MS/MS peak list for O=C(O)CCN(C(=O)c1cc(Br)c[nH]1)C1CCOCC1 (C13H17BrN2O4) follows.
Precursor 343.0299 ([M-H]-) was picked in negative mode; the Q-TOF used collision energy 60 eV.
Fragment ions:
(78.918 100) [Br-], (143.945 61) [C4H3BrN-], (186.951 6) [C5H4BrN2O-], (271.008 6) [C10H12BrN2O2-]
CCS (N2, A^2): 181.1
